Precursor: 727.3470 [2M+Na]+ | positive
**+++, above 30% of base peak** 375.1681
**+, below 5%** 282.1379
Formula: C21H24N2O3
Groups: amide, benzene ring, piperidine
Smiles: CC(=O)N1CCC(NC(=O)c2ccc(COc3ccccc3)cc2)CC1
Instrument: Bruker timsTOF Pro 2
Collision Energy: 20/40/60 eV combined
Ccs: 257.2
